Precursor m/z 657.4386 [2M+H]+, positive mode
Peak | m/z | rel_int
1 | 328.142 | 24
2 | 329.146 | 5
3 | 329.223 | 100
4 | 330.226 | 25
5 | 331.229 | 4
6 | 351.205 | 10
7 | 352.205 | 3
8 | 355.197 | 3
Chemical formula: C20H28N2O2. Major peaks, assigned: 329.223 C20H29N2O2+. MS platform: Bruker timsTOF Pro 2. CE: 20 eV. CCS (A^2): 256.8.
